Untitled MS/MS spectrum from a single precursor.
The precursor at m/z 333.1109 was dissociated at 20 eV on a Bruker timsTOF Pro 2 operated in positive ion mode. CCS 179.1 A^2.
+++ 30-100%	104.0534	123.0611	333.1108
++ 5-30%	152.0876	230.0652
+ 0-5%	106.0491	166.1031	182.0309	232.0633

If [M+H]+ is correct, the neutral compound is 333.1109 - 1.0073 = 332.1036 Da.
The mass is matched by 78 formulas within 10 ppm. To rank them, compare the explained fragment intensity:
C11H22F2N2O3S2 -1.1 ppm, 99%
C12H15F3N6S +1.6 ppm, 99%
C14H21FN2O2S2 +2.3 ppm, 99%
C8H21ClN6O4S +0.8 ppm, 98%
The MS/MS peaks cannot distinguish C14H21FN2O2S2 from C12H15F3N6S. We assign C14H21FN2O2S2 (+2.3 ppm error, RDBE 5).
Peak-by-peak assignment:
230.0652 C10H13FNO2S+, loss of C4H9NS
182.0309 C5H12NO2S2+, loss of C9H10FN
152.0876 C9H11FN+, loss of C5H11NO2S2
123.0611 C8H8F+, loss of C6H14N2O2S2
104.0534 C4H10NS+, loss of C10H12FNO2S
Annotated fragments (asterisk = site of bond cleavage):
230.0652 *S(=O)(=O)CCNCc1cc(F)ccc1C
182.0309 *CS(=O)(=O)N1CCSCC1
152.0876 *CNCc1cc(F)ccc1C
123.0611 *Cc1cc(F)ccc1C
Verdict: Cc1ccc(F)cc1CNCCS(=O)(=O)N1CCSCC1 (formula C14H21FN2O2S2).
